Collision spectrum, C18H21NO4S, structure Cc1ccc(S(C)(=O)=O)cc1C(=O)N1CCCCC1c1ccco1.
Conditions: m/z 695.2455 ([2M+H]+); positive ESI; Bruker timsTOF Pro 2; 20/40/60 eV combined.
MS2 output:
ABUNDANT [over 30%]: 135.0809, 197.0270, 280.1004, 348.1267 | LESS ABUNDANT [5 to 30%]: 214.0533
